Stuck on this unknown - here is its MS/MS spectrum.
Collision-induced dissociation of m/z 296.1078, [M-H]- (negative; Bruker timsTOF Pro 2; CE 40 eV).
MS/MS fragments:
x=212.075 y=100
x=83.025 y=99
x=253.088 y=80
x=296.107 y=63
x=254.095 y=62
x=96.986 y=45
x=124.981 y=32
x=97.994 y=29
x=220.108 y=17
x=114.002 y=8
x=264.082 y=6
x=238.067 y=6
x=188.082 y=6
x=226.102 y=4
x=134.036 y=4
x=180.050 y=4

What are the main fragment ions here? 264.082 C12H14N3O2S-, 254.095 C11H16N3O2S-, 124.981 C4HN2OS-, 114.002 C4H4NOS-, 96.986 C3HN2S-. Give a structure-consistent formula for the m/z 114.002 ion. C4H4NOS-. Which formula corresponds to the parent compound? C13H19N3O3S. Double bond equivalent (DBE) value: 6. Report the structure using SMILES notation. COC1CCCN(C(=O)c2csc(NC(C)=O)n2)CC1.
